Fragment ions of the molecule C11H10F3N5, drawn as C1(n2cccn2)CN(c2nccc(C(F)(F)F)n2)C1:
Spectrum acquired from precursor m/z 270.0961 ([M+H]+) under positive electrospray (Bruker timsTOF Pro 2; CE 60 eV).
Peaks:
strong (>30%): 97.020 147.017
medium (5-30%): 68.995 102.015 121.001 127.011 129.026 176.044
weak (<5%): 105.045 120.006 156.037 182.052
Ion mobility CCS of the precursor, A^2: 155.4
